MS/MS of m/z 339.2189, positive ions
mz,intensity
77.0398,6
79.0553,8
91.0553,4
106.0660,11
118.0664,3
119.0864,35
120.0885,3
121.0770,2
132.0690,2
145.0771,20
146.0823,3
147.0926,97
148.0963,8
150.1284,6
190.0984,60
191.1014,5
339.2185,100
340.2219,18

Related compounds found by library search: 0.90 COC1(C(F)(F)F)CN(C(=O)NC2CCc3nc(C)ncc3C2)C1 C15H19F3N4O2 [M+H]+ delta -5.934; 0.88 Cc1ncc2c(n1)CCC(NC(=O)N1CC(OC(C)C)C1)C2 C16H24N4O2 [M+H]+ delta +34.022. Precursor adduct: [M+H]+. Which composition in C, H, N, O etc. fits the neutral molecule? C20H26N4O. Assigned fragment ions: 190.0984 C10H12N3O+; 147.0926 C9H11N2+; 119.0864 C9H11+. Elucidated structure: Cc1ncc2c(n1)CCCC2NC(=O)N(C)Cc1c(C)cccc1C. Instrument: Bruker timsTOF Pro 2. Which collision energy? 20/40/60 eV combined. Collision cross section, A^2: 180.7.
